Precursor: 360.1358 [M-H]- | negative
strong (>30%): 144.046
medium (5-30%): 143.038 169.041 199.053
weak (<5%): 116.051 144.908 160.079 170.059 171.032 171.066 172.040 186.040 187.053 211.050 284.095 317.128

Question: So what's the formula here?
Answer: C21H19N3O3
Question: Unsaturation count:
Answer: 14
Question: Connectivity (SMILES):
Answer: NC(=O)C1CN(C(=O)c2c[nH]c(=O)c3ccccc23)CC1c1ccccc1
Question: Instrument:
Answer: Bruker timsTOF Pro 2
Question: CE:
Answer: 60 eV
Question: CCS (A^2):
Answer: 198.4
